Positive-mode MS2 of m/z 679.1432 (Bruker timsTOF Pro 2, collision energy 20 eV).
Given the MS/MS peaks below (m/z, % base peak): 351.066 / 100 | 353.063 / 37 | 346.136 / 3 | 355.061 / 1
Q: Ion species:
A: [2M+Na]+
Q: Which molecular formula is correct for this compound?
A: C13H17ClN4O2S
